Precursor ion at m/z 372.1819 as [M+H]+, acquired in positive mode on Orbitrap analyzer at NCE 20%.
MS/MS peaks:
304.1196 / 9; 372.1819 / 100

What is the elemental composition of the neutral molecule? C22H21N5O. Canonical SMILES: Nc1ncnc2c1c(-c1ccc(Oc3ccccc3)cc1)nn2C1CCCC1.
